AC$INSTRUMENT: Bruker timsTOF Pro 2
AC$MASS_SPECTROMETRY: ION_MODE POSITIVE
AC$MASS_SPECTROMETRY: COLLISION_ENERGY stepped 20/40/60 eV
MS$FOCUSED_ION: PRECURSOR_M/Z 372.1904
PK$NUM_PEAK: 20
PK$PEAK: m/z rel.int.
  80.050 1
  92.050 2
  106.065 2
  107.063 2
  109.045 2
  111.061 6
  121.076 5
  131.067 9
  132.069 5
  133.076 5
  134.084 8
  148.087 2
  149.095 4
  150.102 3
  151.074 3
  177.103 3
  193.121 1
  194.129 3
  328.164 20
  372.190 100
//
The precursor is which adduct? [M+H]+. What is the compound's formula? C18H24F3N3O2. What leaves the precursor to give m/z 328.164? C2H4O. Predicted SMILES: O=C(NCc1ccnc(N2CCOCC2)c1)C1CCCC(C(F)(F)F)C1.
